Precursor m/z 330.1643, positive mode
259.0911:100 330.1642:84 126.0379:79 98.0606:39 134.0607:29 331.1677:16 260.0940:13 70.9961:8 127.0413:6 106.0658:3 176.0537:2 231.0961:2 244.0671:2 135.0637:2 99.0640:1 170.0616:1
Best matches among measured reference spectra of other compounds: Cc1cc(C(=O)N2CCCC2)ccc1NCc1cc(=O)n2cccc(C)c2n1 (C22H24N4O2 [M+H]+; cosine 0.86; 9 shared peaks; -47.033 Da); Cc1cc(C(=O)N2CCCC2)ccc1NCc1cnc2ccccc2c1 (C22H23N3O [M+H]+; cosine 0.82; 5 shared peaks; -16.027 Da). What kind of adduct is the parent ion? [M+H]+. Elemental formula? C18H23N3OS. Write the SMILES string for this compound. CCc1nc(CNc2ccc(C(=O)N3CCCC3)cc2C)cs1. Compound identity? N-[(2-ethyl-1,3-thiazol-4-yl)methyl]-2-methyl-4-(pyrrolidine-1-carbonyl)aniline. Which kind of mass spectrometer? Bruker timsTOF Pro 2. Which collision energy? 20/40/60 eV combined. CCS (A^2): 186.5.
